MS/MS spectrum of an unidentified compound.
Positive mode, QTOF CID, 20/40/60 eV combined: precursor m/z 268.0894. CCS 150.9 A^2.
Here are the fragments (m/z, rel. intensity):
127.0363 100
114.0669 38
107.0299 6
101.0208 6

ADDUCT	[M+H]+
FORMULA	C12H11F2N3O2
GROUPS	amide, benzene ring, aryl fluoride
SMILES	CC(NC(=O)Cc1c(F)cccc1F)c1ncon1
